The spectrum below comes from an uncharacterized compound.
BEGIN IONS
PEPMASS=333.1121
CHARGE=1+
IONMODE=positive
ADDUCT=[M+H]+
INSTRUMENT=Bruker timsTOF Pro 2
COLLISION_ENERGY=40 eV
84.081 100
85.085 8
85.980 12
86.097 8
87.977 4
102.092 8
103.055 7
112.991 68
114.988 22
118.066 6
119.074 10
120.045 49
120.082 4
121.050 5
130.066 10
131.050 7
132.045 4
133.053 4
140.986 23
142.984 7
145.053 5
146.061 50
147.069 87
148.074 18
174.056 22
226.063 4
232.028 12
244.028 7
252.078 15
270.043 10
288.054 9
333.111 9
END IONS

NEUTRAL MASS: 332.1040
PRECURSOR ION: C16H18ClN4O2+
FORMULA: C16H17ClN4O2
RDBE: 10
SMILES: CN(C)CC1CN(C(=O)c2ncncc2Cl)c2ccccc2O1
